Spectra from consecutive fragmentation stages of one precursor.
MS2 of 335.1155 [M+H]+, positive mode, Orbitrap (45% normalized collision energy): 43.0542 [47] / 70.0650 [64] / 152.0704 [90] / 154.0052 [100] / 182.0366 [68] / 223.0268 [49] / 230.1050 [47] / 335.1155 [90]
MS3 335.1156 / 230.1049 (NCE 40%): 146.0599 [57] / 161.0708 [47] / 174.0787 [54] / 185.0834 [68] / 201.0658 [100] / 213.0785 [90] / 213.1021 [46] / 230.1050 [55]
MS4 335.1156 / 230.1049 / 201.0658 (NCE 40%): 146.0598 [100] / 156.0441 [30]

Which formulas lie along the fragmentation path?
C17H20ClN2O3+, minus C4H6ClO gives C13H14N2O2+, minus C2H5 gives C11H9N2O2+
Question: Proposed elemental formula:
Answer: C17H19ClN2O3
Question: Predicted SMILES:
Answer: c1ccc(Cl)c2c1N(C(=O)c1oc(C(C)C)nc1C)CC(C)O2
